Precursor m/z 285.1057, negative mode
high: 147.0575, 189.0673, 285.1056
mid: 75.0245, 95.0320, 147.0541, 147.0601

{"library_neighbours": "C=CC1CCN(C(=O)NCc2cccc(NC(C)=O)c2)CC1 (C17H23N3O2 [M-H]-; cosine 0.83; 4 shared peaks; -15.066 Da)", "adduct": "[M-H]-", "candidate_formulas": "C16H15FN2O2 (+4.3 ppm), C11H15F5N2O (+8.8 ppm), C21H15F (-9.8 ppm); 33 CHNOPSFCl formulas within 10 ppm", "formula": "C16H15FN2O2", "fragments": "189.0673 C10H9N2O2-; 95.0320 C6H4F-; 75.0245 C6H3-", "name": "N-(3-acetamido-2-methylphenyl)-2-fluorobenzamide", "smiles": "CC(=O)Nc1cccc(NC(=O)c2ccccc2F)c1C", "instrument": "Bruker timsTOF Pro 2", "collision_energy": "20/40/60 eV combined", "ccs": "169.3"}
